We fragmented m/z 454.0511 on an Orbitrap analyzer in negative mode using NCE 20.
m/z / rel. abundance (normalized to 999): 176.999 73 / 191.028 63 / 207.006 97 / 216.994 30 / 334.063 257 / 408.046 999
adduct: [M+HCOO]-
neutral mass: 409.0530
precursor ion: C19H15F3N3O3S2-
fragments: 408.046 C18H13F3N3OS2-; 216.994 C9H4F3OS-
neutral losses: CH2O2 (formic acid from the adduct) to 408.046
formula: C18H14F3N3OS2
rdbe: 12
groups: amide, thioether, benzene ring, thiophene, pyrimidine, trifluoromethyl
smiles: O=C(CSc1ncnc2sc3c(c12)CCC3)Nc1cccc(C(F)(F)F)c1
